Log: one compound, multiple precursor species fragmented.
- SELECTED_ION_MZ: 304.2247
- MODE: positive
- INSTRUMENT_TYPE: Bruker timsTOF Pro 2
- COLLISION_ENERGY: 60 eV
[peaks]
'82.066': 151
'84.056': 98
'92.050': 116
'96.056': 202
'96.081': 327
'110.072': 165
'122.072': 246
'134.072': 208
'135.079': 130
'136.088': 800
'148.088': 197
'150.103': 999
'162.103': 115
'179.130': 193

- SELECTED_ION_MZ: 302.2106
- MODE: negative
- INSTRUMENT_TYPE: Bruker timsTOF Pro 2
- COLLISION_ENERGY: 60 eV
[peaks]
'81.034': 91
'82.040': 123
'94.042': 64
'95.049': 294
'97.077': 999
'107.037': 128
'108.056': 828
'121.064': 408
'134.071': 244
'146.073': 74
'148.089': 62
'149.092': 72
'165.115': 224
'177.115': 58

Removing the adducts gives 303.2174 from 304.2247 as [M+H]+; 303.2179 from 302.2106 as [M-H]-.
formula	C15H25N7
fragments	from the [M-H]- precursor, 165.115 C8H13N4-, 134.071 C7H8N3-, 121.064 C6H7N3-, 108.056 C5H6N3-, 95.049 C4H5N3-
name	2-(5-methyl-1H-1,2,4-triazol-3-yl)-1-{[1-(2-methylpropyl)-1H-1,2,4-triazol-5-yl]methyl}piperidine
smiles	Cc1nc(C2CCCCN2Cc2ncnn2CC(C)C)n[nH]1
